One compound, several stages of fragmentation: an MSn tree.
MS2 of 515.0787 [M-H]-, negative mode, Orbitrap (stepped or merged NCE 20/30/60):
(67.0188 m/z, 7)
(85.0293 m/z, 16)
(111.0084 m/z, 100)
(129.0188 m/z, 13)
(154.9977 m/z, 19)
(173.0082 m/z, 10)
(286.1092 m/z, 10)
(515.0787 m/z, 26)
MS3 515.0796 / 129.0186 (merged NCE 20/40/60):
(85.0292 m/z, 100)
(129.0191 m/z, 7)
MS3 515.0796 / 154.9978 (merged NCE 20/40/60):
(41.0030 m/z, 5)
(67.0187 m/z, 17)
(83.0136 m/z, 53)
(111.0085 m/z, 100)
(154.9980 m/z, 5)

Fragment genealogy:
C20H22BCl2N2O9-, minus C15H17BCl2N2O5 gives C5H5O4-
C20H22BCl2N2O9-, minus C14H19BCl2N2O4 gives C6H3O5-
Q: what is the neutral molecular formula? C20H23BCl2N2O9
Any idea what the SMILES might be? CC(C)CC(NC(=O)CNC(=O)c1cc(Cl)ccc1Cl)B1OC(=O)C(CC(=O)O)(CC(=O)O)O1
Which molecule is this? Ixazomib
